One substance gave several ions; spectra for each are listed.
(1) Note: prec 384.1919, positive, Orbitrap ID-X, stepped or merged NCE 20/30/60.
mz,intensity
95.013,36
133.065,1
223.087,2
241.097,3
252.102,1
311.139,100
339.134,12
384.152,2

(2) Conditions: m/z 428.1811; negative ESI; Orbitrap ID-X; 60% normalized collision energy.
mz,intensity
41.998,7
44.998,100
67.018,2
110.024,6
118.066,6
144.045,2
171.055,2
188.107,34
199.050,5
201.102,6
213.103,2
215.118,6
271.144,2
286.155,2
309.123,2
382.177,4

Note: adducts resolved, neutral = 383.1846 from 384.1919 as [M+H]+; 383.1829 from 428.1811 as [M+HCOO]-.
Based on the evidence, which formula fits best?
C21H25N3O4
Interpreted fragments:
from the [M+H]+ precursor, 339.134 C19H19N2O4+; 311.139 C18H19N2O3+; 95.013 C5H3O2+
Any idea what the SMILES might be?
CCCC(=O)Nc1ccc2c(c1)CN(C(=O)c1ccco1)C(C(=O)N(C)C)C2
Chemical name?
7-BUTANAMIDO-2-(FURAN-2-CARBONYL)-N,N-DIMETHYL-1,2,3,4-TETRAHYDROISOQUINOLINE-3-CARBOXAMIDE
